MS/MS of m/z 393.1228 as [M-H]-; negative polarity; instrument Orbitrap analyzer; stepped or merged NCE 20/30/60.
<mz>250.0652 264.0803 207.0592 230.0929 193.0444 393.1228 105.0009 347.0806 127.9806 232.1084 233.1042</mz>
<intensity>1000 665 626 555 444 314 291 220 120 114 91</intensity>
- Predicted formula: C17H22N4O5S
- Top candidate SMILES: C(NC(=O)CSc1c(CC)cnc2c1c(=O)n(C)c(=O)n2C)C(=O)OCC
